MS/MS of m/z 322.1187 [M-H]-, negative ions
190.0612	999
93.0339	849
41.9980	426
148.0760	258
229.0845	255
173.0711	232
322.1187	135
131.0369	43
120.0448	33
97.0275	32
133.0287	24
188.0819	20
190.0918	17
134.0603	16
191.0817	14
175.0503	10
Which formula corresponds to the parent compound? C18H17N3O3. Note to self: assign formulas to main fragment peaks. 229.0845 C12H11N3O2-, 190.0612 C9H8N3O2-, 148.0760 C9H10NO-, 97.0275 C3H3N3O-, 93.0339 C6H5O-, 41.9980 CNO-. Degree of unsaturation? 12. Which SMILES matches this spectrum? O=C(CCc1ccccc1)Nc1nnc(COc2ccccc2)o1. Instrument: Orbitrap ID-X. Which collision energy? 20% (normalized).
